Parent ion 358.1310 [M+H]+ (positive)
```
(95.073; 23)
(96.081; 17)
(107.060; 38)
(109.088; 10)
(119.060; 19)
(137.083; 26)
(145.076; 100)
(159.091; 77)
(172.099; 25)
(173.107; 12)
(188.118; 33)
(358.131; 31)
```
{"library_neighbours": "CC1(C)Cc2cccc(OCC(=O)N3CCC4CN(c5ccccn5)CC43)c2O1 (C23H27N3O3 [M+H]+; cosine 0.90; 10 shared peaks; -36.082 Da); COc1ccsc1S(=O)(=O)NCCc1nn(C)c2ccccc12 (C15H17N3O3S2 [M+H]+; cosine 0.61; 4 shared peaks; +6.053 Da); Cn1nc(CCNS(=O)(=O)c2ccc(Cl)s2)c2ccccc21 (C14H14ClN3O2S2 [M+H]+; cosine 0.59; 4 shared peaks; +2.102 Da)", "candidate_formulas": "C16H24Cl2F3N (-0.2 ppm), C19H20ClN3O2 (-1.9 ppm), C11H22Cl2FN7O (-2.7 ppm), C12H16F5N5O2 (+3.7 ppm); 36 CHNOPSFCl formulas within 5 ppm", "formula": "C19H20ClN3O2", "rdbe": "11", "smiles": "O=C(COc1ccc(Cl)cc1)N1CCC2CN(c3ccccn3)CC21", "instrument": "Orbitrap ID-X", "collision_energy": "45% (normalized)"}
